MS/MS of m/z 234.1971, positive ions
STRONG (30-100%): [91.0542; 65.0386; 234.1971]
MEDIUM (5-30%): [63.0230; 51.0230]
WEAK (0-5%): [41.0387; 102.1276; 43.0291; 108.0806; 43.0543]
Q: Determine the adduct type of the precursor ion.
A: [M+H]+
Q: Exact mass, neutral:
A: 233.1892
Q: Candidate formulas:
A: C11H24FN3O (-2.2 ppm), C14H23N3 (+2.7 ppm)
Q: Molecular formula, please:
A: C14H23N3
Q: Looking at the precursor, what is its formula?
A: C14H24N3+
Q: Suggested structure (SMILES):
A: CCCCCCNC(N)=NCc1ccccc1
Q: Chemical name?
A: 1-Benzyl-3-hexylguanidine
Q: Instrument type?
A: Orbitrap ID-X, MSn scans merged into one pseudo-MS2
Q: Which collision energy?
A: NCE 20/40/45/60 merged
